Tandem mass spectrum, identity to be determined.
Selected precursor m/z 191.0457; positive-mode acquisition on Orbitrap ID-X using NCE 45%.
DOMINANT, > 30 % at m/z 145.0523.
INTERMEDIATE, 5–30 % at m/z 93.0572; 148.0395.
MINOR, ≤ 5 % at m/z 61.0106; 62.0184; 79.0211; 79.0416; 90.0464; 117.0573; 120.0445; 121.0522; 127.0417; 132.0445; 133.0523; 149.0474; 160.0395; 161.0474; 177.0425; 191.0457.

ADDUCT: [M+H]+
FORMULA: C9H6N2O3
NAME: Nitroxoline
SMILES: c1ccc2c([N+](=O)[O-])ccc(O)c2n1
